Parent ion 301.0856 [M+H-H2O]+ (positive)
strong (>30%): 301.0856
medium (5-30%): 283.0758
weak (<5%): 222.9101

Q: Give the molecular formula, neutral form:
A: C20H14O4
Q: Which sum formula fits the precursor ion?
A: C20H13O3+
Q: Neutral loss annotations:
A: H2O (water) to 283.0758
Q: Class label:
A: Benzophenones
Q: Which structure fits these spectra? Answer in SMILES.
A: O=C(O)c1ccccc1C(=O)c1ccc(O)c(-c2ccccc2)c1
Q: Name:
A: Fendizoic acid
Q: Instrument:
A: Orbitrap ID-X
Q: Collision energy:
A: NCE 20%
